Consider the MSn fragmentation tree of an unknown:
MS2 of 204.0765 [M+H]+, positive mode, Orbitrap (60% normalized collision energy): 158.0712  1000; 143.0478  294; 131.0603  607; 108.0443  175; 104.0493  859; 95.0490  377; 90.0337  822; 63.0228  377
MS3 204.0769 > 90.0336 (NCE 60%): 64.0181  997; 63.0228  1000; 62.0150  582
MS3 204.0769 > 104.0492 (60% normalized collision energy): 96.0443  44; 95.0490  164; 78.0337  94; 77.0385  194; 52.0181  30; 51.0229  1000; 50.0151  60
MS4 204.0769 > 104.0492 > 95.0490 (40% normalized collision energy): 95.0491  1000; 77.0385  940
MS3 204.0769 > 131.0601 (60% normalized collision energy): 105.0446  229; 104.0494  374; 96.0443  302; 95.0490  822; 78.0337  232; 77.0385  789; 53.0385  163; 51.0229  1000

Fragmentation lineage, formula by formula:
C10H10N3O2+ -(C4H6N2O2)-> C6H4N+
{"formula": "C10H9N3O2", "smiles": "Cn1cc(-c2ccc(C(=O)O)nc2)cn1"}
